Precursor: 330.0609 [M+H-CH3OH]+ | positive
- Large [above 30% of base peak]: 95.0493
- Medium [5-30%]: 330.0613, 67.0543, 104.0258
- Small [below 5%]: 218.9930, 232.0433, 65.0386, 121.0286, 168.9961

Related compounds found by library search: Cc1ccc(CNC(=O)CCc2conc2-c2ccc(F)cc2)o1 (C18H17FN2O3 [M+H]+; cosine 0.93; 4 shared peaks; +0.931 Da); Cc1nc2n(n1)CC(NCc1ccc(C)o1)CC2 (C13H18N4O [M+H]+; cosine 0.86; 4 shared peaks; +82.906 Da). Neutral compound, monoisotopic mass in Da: 361.0796. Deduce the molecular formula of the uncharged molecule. C15H17F2NO5S. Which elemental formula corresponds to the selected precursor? C14H14F2NO4S+. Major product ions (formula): 218.9930 C8H5F2O3S+, 104.0258 C7H4O+, 95.0493 C6H7O+, 67.0543 C5H7+. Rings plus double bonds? 7. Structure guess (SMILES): COC(=O)C1CCCC1NC(=O)c1ccc(S(=O)(=O)C(F)F)cc1. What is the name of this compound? methyl 2-(4-difluoromethanesulfonylbenzamido)cyclopentane-1-carboxylate. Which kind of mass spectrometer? Bruker timsTOF Pro 2. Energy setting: 20/40/60 eV combined. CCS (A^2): 174.9.
